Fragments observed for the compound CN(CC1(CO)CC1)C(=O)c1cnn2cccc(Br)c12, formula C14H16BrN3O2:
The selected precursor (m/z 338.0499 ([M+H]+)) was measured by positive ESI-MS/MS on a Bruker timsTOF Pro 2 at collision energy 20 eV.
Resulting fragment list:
{"mz": [98.0971, 222.9503, 320.0401, 338.0498],
 "intensity": [11, 100, 44, 10],
 "annotation": ["C6H12N+", "C8H4BrN2O+", "C14H15BrN3O+", "C14H17BrN3O2+"]}
